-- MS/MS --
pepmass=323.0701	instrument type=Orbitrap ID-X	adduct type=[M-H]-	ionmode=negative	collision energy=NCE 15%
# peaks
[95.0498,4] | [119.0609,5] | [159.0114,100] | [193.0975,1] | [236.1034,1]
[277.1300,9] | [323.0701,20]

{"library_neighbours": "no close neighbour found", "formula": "C14H16N2O5S", "rdbe": "8", "smiles": "C(C(=O)O)N(Cc1cccnc1)S(=O)(=O)c1cc(C)oc1C"}
